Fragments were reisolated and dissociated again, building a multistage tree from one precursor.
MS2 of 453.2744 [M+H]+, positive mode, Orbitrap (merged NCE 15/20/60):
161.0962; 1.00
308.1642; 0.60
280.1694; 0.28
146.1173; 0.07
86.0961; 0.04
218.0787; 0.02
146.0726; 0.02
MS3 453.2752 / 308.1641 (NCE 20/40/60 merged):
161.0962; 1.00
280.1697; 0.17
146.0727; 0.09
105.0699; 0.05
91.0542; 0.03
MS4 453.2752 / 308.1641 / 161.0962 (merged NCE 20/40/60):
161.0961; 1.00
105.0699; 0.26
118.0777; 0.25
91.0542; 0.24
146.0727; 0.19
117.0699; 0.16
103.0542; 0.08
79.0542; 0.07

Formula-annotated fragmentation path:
C27H37N2O4+, minus C7H15NO2 gives C20H22NO2+, minus C9H9NO gives C11H13O+
Question: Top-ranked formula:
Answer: C27H36N2O4
Question: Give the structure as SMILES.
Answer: c1cc(C(=O)NC(Cc2ccccc2)C(=O)NC(CC(C)C)C(=O)OC)ccc1C(C)(C)C
